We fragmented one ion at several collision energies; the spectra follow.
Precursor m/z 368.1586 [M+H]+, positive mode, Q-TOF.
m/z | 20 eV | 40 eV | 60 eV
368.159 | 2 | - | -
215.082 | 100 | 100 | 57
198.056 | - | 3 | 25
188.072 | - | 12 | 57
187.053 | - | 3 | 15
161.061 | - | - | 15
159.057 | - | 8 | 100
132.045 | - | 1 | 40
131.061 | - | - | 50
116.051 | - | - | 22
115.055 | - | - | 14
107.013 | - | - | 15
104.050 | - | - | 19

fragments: 215.082 C12H11N2O2+; 198.056 C12H8NO2+; 107.013 C6H3O2+
formula: C18H20F3N3O2
smiles: FC(F)(F)C1CCCN(Cc2c[nH]nc2-c2ccc3c(c2)OCCO3)C1
